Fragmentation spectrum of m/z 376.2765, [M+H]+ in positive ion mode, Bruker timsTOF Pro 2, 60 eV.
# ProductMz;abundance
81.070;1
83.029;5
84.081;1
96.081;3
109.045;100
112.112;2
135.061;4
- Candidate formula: C22H34FN3O
- Which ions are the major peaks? 135.061 C9H8F+; 109.045 C7H6F+
- Does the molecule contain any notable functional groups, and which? amide, secondary amine, tertiary amine, benzene ring, piperidine, aryl fluoride
- Elucidated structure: CC(C)NC1CCN(CC(=O)NC(c2ccc(F)cc2)C2CCCC2)CC1
